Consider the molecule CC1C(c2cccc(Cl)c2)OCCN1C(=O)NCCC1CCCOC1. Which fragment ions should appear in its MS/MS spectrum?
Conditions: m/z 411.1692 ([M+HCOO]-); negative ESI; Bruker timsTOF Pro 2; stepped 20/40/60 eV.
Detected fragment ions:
{(105.0333, 59)[C7H5O-] (125.0169, 59)[C7H6Cl-] (167.0273, 159)[C9H8ClO-] (197.1314, 106) (210.0682, 662)[C11H13ClNO-] (365.1615, 1000)[C19H26ClN2O3-] (366.1688, 102)[C19H27ClN2O3-] (411.1685, 91)}
